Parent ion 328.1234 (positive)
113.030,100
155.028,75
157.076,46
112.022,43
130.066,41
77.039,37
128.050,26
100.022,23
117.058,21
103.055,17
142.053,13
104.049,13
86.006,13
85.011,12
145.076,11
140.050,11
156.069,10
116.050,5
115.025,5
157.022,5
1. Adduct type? [M+H]+
2. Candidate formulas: C10H16F3N5O4 (+2.1 ppm), C16H17N5OS (+2.3 ppm), C8H18F5N5OS (+2.8 ppm), C21H14FN3 (-3.2 ppm), C10H19F2N5O3S (-4.7 ppm); 50 CHNOPSFCl formulas within 10 ppm
3. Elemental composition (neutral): C16H17N5OS
4. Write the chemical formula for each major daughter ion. 157.076 C10H9N2+; 155.028 C6H7N2OS+; 113.030 C5H7NS+
5. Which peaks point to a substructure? 77.039 = phenyl
6. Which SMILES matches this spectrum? Cc1ncsc1CNC(=O)NCc1cnn(-c2ccccc2)c1
7. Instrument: Bruker timsTOF Pro 2
8. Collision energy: 60 eV
9. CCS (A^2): 170.3
